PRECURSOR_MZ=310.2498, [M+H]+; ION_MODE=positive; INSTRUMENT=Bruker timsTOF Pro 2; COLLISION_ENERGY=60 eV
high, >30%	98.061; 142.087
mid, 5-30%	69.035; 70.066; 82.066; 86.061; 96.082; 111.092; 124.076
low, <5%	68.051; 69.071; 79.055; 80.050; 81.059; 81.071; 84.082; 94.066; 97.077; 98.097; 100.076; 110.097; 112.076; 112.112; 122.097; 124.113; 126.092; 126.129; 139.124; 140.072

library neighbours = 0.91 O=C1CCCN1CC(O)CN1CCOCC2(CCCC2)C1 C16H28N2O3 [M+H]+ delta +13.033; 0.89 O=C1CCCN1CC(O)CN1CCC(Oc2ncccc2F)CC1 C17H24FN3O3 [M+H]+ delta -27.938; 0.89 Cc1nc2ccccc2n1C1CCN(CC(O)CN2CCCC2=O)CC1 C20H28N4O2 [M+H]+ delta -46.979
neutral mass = 309.2416
candidate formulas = C14H32FN3O3 (-0.8 ppm), C17H31N3O2 (+2.9 ppm), C12H32ClN7 (+5.7 ppm), C10H28FN9O (+7.9 ppm), C12H29F2N7 (-8.8 ppm); 6 CHNOPSFCl formulas within 10 ppm
formula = C17H31N3O2
fragments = 142.087 C7H12NO2+, 124.076 C7H10NO+, 111.092 C6H11N2+, 98.061 C5H8NO+, 96.082 C6H10N+, 86.061 C4H8NO+, 70.066 C4H8N+, 69.035 C4H5O+
smiles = O=C1CCCN1CC(O)CN1CCCN(C2CCCC2)CC1
